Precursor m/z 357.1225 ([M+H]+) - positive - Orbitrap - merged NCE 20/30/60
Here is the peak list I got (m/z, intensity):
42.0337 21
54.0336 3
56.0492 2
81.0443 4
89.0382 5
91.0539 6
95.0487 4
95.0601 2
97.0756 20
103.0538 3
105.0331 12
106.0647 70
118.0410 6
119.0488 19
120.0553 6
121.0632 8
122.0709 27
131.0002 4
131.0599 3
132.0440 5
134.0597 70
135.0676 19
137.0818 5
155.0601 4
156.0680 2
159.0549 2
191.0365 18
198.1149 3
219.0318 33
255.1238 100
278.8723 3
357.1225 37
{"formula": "C17H17ClN6O", "groups": "amide, benzene ring, pyrazole, aryl chloride", "smiles": "Cc1nn(C)cc1C=NNC(=O)c1ccc(Cn2cc(Cl)cn2)cc1"}
